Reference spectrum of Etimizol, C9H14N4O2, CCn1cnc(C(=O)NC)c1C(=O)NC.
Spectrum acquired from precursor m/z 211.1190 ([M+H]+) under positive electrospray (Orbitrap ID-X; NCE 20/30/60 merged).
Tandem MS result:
# intense [above 30% of base peak]
180.0769
# moderate [5-30%]
81.0446,95.0239,137.0709,151.0502,166.0977,193.1088,211.1196
# faint [below 5%]
68.0130,108.0555,113.0345,123.0189,152.0454,155.0815
